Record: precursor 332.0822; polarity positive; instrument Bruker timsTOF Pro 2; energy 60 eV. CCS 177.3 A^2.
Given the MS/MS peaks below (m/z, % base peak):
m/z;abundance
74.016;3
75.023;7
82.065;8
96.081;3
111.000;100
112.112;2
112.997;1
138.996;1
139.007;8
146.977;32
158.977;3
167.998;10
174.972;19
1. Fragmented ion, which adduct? [M+H]+
2. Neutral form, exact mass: 331.0742
3. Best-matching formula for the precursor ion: C15H20Cl2NO3+
4. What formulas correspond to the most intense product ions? 174.972 C7H5Cl2O+; 146.977 C6H5Cl2+; 111.000 C6H4Cl+
5. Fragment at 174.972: C7H5Cl2O+
6. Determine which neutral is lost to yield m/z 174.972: C8H15NO2
7. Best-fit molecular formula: C15H19Cl2NO3
8. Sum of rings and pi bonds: 6
9. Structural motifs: carboxylic acid, alcohol, tertiary amine, benzene ring, piperidine, aryl chloride
10. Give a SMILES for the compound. CCC1(O)CCN(C(C(=O)O)c2ccc(Cl)c(Cl)c2)CC1
